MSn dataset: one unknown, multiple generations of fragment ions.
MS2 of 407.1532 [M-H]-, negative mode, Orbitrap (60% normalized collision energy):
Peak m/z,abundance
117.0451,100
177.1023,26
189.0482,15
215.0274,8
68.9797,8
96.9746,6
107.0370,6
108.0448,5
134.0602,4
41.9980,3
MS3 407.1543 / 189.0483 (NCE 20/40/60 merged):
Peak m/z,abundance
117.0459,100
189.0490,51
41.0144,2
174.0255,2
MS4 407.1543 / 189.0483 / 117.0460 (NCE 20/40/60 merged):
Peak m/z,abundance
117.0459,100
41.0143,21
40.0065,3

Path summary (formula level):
C22H23N4O2S-, minus C12H14N2O2 gives C10H9N2S-
1. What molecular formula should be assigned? C22H24N4O2S
2. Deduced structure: COc1ccccc1N1CCN(C(=O)Cc2csc(Nc3ccccc3)n2)CC1
